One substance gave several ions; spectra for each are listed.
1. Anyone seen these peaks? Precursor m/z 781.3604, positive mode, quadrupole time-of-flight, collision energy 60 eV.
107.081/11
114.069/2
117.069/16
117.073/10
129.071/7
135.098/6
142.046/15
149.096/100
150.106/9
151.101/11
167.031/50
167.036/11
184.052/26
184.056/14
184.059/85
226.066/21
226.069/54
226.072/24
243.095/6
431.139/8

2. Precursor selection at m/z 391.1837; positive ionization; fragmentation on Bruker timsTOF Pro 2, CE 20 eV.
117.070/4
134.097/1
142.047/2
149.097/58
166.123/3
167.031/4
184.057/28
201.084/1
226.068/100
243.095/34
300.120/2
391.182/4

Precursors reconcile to 390.1766 from 781.3604 as [2M+H]+; 390.1764 from 391.1837 as [M+H]+.
Formula	C21H24F2N2O3
Fragments	from the [M+H]+ precursor, 243.095 C11H13F2N2O2+, 226.068 C11H10F2NO2+, 184.057 C9H8F2NO+, 149.097 C10H13O+, 117.070 C9H9+
Smiles	COCC(C)(NC(=O)CC(NC(C)=O)c1c(F)cccc1F)c1ccccc1
